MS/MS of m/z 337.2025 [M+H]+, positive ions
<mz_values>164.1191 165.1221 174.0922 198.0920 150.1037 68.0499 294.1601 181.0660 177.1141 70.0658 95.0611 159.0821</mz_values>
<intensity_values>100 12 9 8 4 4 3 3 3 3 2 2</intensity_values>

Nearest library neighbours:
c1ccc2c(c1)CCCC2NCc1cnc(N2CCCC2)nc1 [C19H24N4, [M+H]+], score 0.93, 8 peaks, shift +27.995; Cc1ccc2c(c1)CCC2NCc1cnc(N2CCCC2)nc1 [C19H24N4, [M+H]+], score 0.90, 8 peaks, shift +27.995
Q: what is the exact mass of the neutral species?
336.1950
Formula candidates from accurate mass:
C12H26ClFN8 (-0.2 ppm), C20H24N4O (+0.6 ppm), C10H22F2N10O (+1.8 ppm), C14H29ClN4O3 (+7.2 ppm), C12H25FN6O4 (+9.2 ppm); 26 CHNOPSFCl formulas within 10 ppm
Provide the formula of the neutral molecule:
C20H24N4O
Best-matching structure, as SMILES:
Cc1c(C(C)NCc2cnc(N3CCCC3)nc2)oc2ccccc12
Instrument:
Bruker timsTOF Pro 2
Energy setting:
40 eV
Collision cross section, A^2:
172.1
